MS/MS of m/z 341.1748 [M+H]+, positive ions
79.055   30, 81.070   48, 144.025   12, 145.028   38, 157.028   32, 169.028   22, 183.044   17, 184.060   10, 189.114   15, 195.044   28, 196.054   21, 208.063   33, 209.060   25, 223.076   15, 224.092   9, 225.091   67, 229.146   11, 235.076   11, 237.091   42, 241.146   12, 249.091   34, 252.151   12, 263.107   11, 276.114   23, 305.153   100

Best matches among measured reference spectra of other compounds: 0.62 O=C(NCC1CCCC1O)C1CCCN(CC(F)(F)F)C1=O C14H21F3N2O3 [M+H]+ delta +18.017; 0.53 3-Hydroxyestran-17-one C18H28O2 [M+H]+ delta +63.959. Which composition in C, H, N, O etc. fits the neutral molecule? C16H25ClN4O2. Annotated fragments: 305.153 C16H22ClN4+; 249.091 C12H14ClN4+; 208.063 C10H11ClN3+; 189.114 C10H13N4+; 169.028 C6H6ClN4+; 157.028 C5H6ClN4+; 81.070 C6H9+; 79.055 C6H7+. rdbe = 6. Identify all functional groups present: alcohol; pyrimidine; aryl chloride. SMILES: CC(O)(CNc1ncc(Cl)c(NCC(C)(O)C2CC2)n1)C1CC1. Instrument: Bruker timsTOF Pro 2. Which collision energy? 40 eV. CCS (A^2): 187.2.
